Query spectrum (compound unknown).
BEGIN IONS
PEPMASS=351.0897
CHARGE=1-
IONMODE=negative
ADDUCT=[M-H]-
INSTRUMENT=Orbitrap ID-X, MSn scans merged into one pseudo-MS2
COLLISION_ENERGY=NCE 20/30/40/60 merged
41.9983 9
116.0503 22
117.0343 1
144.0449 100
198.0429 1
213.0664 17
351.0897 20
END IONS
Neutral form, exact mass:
352.0979
Precursor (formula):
C20H16ClN2O2-
Fragmentation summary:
213.0664 C12H9N2O2-, 144.0449 C9H6NO-, 116.0503 C8H6N-
Assign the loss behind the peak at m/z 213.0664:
C8H7Cl
From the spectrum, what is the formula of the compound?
C20H17ClN2O2
Sum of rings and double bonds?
13
Connectivity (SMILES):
O=C(NC1CC(c2cccc(Cl)c2)C1)c1cc2ccccc2c(=O)[nH]1
